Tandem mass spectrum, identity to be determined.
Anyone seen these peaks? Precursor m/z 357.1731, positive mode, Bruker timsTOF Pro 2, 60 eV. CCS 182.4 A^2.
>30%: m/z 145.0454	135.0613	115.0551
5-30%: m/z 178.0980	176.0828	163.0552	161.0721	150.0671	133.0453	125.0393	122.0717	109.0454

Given [M+H]+, one obtains M = 357.1731 - 1.0073 = 356.1658 Da.
Considering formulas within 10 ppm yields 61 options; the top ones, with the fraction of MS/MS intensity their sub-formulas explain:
C16H22F2N4O3 -0.5 ppm, 93%
C19H21FN4O2 +2.7 ppm, 100%
C14H22ClFN8 +5.1 ppm, 93%
Fragment-based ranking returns C19H21FN4O2; error = +2.7 ppm, RDBE = 11.
MS2 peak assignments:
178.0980 C9H12N3O+, loss of C10H10FNO
145.0454 C10H6F+, loss of C9H16N4O2
135.0613 C9H8F+, loss of C10H14N4O2
133.0453 C9H6F+, loss of C10H16N4O2
109.0454 C7H6F+, loss of C12H16N4O2; fluorobenzyl
Assign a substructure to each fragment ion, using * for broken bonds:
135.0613 *C1CC1c1ccccc1F
133.0453 *C1CC1c1ccccc1F
109.0454 *C(*)c1ccccc1F
The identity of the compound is n1c(C(N)=O)c[nH]c1C1CCN(C(=O)C2CC2c2ccccc2F)CC1, formula C19H21FN4O2.
